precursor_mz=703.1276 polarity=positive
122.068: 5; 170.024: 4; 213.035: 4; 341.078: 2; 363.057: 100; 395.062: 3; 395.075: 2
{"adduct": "[2M+Na]+", "formula": "C15H14F2N2O3S", "rdbe": "9", "smiles": "CC(=O)Nc1cc(S(=O)(=O)Nc2cc(C)ccc2F)ccc1F", "instrument": "Bruker timsTOF Pro 2", "collision_energy": "40 eV", "ccs": "249.0"}
